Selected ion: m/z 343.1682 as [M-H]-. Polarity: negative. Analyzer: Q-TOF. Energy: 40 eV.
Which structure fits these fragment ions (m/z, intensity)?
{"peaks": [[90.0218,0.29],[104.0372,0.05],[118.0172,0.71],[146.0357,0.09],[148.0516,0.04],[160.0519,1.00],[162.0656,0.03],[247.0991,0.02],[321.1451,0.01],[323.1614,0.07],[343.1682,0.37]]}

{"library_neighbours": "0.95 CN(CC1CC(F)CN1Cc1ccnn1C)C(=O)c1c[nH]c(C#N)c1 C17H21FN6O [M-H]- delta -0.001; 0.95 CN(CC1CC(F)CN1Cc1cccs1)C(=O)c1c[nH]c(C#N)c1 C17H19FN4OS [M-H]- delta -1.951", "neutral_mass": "344.1761", "formula": "C17H21FN6O", "precursor_ion": "C17H20FN6O-", "smiles": "c1(C(=O)N(C)CC2CC(F)CN2Cc2nccn2C)c[nH]c(C#N)c1"}
